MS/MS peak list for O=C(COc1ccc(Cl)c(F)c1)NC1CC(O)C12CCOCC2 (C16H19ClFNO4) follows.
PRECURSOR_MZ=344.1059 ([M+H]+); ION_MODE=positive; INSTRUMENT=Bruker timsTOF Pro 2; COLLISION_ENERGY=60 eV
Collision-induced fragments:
mass=77.042, height=0.24
mass=79.055, height=1.00
mass=95.029, height=0.52 C6H4F+
mass=103.054, height=0.17 C8H7+
mass=105.068, height=0.60
mass=110.096, height=0.26 C7H12N+
mass=122.096, height=0.15 C8H12N+
mass=128.991, height=0.51 C6H3ClF+
mass=129.061, height=0.02
Ion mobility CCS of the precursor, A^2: 179.7
